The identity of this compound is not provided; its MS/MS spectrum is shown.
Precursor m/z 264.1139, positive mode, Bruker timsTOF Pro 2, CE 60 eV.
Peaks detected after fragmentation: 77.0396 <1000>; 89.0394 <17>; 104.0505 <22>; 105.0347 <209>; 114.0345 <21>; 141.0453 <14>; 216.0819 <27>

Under [M+H]+, neutral M equals 264.1139 - 1.0073 = 263.1066 Da.
16 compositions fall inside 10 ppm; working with C16H13N3O (+2.9 ppm; RDBE 12).
Formulas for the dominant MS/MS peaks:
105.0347 C7H5O+, loss of C9H9N3; benzoyl
77.0396 C6H5+, loss of C10H9N3O; phenyl
The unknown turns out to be N-(3-phenyl-1H-pyrazol-4-yl)benzamide; its formula is C16H13N3O and its SMILES is O=C(Nc1c[nH]nc1-c1ccccc1)c1ccccc1.
